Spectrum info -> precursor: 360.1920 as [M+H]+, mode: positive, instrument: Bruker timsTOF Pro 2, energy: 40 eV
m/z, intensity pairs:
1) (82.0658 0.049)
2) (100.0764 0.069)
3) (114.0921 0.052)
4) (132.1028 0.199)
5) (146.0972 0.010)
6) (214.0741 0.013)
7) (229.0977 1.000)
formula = C19H25N3O4
smiles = C1(OC)CC(CO)N(C(=O)c2nn(-c3cccc(C(C)C)c3)cc2O)C1
